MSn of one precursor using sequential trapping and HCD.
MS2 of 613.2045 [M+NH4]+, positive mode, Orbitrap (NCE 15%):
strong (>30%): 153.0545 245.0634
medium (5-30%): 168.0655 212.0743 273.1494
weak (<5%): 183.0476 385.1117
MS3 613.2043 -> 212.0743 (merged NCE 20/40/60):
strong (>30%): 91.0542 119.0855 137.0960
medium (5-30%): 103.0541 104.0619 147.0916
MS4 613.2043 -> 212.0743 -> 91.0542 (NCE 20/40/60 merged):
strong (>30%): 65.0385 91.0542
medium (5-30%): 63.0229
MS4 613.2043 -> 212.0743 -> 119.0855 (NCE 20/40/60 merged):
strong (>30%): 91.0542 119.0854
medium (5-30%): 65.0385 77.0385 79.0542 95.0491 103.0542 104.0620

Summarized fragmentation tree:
C31H37N2O7S2+ -(C21H23NO5S)-> C10H14NO2S+ -(C3H7NO2S)-> C7H7+
C31H37N2O7S2+ -(C21H23NO5S)-> C10H14NO2S+ -(CH3NO2S)-> C9H11+
{"formula": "C31H33NO7S2", "class": "Benzenoids > Benzene and substituted derivatives > Biphenyls and derivatives", "smiles": "CCOC(=O)c1ccc(CN(Cc2ccc(-c3cccc(S(C)(=O)=O)c3)cc2)S(=O)(=O)c2c(C)cc(C)cc2C)o1"}
